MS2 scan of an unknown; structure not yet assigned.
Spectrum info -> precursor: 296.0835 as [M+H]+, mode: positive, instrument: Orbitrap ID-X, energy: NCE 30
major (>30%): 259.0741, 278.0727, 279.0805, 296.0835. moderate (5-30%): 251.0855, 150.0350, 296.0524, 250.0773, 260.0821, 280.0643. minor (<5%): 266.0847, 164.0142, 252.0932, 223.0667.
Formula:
C16H10FN3O2
Substructure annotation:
phenol; benzene ring; indole; aryl fluoride
Which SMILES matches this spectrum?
O=Nc1c(-c2c(O)[nH]c3ccc(F)cc23)[nH]c2ccccc12
Compound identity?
5'-fluoroindirubinoxime
